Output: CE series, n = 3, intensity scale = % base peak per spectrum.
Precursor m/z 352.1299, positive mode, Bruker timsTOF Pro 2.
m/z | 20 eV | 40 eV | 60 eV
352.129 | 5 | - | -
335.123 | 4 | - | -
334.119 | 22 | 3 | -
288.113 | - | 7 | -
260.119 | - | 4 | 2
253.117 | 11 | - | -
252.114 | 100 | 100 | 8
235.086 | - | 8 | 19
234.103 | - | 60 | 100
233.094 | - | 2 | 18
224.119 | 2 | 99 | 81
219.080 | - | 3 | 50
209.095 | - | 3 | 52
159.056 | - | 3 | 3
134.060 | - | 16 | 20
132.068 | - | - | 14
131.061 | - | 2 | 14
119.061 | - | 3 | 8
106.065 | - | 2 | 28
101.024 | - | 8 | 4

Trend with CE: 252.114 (C15H14N3O+) dominant early, 234.103 (C15H12N3+) dominant late.
1. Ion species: [M+H]+
2. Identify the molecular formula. C19H17N3O4
3. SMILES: Cc1ccc(-c2nc3ccccc3nc2O)c(NC(=O)CCC(=O)O)c1
4. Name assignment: 3-{[2-(3-hydroxyquinoxalin-2-yl)-5-methylphenyl]carbamoyl}propanoic acid
